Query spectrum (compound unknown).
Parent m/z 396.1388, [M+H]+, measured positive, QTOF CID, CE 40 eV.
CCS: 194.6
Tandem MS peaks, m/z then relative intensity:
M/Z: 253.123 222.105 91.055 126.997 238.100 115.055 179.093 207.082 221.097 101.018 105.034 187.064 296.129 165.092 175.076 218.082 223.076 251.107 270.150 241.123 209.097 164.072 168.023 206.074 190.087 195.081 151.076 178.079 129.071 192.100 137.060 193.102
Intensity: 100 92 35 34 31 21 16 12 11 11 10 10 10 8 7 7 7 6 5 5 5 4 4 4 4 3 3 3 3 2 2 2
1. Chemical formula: C21H21N3O3S
2. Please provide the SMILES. COc1cc2c(cc1OC)C(c1ccccc1)N(C(=O)Nc1nccs1)CC2
